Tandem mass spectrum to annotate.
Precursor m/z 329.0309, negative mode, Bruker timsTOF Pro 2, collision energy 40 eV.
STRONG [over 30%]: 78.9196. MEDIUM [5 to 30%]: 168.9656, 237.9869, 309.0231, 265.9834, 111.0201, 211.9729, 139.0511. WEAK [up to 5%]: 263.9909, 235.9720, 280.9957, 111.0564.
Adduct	[M-H]-
Formula	C13H16BrFN2O2
Smiles	Cc1cc(Br)ccc1C(=O)NC(C)C(=O)NCCF
